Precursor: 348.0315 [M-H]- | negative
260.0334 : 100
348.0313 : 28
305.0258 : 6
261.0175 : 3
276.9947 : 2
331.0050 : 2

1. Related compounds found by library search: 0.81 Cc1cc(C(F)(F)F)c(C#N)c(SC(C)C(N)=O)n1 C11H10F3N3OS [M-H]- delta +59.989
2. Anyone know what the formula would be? C14H12ClN5O2S
3. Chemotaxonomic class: Organoheterocyclic compounds > Azoles > Pyrazoles
4. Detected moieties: amide; thioether; benzene ring; pyrazole; pyrimidine; aryl chloride
5. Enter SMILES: CC(Sc1nc2c(cnn2-c2cccc(Cl)c2)c(=O)[nH]1)C(N)=O
6. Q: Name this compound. HS38
7. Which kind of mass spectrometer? Orbitrap ID-X
8. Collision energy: NCE 20%
